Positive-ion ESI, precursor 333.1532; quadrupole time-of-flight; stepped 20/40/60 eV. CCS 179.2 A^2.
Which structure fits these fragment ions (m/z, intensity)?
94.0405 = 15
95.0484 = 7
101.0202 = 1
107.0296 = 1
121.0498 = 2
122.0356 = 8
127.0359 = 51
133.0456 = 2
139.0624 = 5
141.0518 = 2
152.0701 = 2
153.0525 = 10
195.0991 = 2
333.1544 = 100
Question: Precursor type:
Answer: [M+H]+
Question: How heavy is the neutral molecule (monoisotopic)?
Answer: 332.1449
Question: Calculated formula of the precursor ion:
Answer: C17H19F2N4O+
Question: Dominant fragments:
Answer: 153.0525 C9H7F2+, 139.0624 C5H7N4O+, 127.0359 C7H5F2+, 122.0356 C5H4N3O+, 94.0405 C4H4N3+
Question: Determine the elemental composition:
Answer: C17H18F2N4O
Question: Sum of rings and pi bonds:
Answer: 10
Question: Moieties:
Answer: amide, aniline nitrogen, benzene ring, aryl fluoride
Question: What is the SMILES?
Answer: Nc1nccnc1C(=O)NCC1(c2c(F)cccc2F)CCCC1
Question: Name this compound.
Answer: 3-amino-N-{[1-(2,6-difluorophenyl)cyclopentyl]methyl}pyrazine-2-carboxamide
